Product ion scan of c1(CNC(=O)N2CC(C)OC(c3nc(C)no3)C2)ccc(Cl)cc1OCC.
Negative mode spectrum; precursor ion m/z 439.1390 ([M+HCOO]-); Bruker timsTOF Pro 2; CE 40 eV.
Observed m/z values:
Mass,Rel. Int.,Annotation
97.0415,75,C4H5N2O-
98.0626,51,C5H8NO-
123.0550,92,C6H7N2O-
125.0347,1000,C5H5N2O2-
138.0657,171,C6H8N3O-
156.0221,141,C7H7ClNO-
182.0934,450,C8H12N3O2-
210.0299,135,
CCS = 210.4
